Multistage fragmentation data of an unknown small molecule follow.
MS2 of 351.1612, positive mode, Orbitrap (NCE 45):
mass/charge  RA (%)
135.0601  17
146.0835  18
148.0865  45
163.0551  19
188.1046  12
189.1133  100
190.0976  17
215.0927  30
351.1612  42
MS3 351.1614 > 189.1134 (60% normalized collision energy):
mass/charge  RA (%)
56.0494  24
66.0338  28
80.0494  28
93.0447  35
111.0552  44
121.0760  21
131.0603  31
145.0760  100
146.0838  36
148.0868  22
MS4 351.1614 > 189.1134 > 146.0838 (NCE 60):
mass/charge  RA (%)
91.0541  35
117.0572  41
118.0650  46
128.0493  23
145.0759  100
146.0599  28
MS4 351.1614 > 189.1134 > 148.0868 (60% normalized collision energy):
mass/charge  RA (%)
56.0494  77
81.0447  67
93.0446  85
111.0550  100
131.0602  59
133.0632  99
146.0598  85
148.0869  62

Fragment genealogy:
C20H20FN4O+ -(C10H7FO)-> C10H13N4+ -(CH3N2)-> C9H10N2+
C20H20FN4O+ -(C10H7FO)-> C10H13N4+ -(C2H3N)-> C8H10N3+
Precursor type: [M+H]+. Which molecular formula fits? C20H19FN4O. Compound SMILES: Cc1cc(C)n(-c2ccc(NC(=O)C3CC3c3ccc(F)cc3)cn2)n1.
